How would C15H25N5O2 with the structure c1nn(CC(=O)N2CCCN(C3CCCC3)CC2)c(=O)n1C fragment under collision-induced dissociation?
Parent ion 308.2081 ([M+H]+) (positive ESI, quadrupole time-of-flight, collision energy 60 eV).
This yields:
dominant at m/z 112.0511 [C4H6N3O+].
intermediate at m/z 101.1077 [C5H13N2+] / 139.0505.
minor at m/z 73.0762 / 84.0807 [C5H10N+] / 98.0842 [C5H10N2+] / 123.0919 [C7H11N2+] / 142.0613 [C5H8N3O2+].
Ion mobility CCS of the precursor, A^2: 166.1
